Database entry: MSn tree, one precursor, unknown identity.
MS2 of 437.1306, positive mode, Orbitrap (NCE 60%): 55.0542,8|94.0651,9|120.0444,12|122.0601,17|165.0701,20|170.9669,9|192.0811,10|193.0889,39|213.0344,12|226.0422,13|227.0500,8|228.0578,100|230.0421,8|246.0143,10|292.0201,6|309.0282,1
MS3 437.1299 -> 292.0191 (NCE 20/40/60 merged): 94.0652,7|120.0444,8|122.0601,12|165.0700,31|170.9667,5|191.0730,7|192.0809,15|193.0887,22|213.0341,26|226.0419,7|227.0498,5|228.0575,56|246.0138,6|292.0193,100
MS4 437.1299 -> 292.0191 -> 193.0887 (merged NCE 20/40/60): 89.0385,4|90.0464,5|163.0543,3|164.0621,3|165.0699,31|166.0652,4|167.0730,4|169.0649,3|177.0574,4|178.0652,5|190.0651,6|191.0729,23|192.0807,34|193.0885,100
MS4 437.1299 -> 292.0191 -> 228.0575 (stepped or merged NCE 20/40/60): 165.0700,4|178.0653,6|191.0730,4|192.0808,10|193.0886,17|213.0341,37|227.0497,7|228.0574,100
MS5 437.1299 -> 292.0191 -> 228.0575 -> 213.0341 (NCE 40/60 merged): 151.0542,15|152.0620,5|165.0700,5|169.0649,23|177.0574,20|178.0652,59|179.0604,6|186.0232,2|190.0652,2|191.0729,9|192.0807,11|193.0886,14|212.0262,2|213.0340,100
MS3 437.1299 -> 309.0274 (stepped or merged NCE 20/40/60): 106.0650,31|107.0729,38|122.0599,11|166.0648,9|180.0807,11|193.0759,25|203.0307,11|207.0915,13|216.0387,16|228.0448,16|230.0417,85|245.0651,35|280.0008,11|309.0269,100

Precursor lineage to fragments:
C21H26ClN2O4S+ -(C7H15NO2)-> C14H11ClNO2S+ -(ClO2S)-> C14H11N+
C21H26ClN2O4S+ -(C7H15NO2)-> C14H11ClNO2S+ -(O2S)-> C14H11ClN+ -(CH3)-> C13H8ClN+
{"adduct": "[M+H]+", "formula": "C21H25ClN2O4S", "class": "Lipids and lipid-like molecules > Fatty Acyls > Fatty acids and conjugates", "smiles": "C(CCCCNC1c2ccccc2N(C)S(=O)(=O)c2cc(Cl)ccc21)CC(=O)O", "name": "Tianeptine"}
